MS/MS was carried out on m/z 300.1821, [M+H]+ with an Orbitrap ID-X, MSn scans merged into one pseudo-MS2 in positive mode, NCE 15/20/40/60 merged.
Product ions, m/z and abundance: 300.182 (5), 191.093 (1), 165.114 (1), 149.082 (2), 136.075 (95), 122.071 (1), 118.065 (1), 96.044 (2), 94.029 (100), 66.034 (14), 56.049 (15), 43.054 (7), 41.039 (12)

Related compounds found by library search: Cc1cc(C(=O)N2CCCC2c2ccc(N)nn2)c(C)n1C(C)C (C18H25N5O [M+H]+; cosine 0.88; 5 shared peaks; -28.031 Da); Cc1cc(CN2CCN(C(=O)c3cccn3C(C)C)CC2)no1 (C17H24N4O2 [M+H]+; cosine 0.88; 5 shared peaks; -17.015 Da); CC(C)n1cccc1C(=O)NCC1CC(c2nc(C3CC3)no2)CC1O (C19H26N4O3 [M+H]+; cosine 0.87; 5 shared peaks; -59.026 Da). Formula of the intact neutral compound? C16H21N5O. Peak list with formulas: 136.075 C8H10NO+, 94.029 C5H4NO+, 66.034 C4H4N+, 56.049 C3H6N+, 41.039 C3H5+. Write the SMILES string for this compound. c1ccnc(N2CCN(C(=O)c3cccn3C(C)C)CC2)n1.
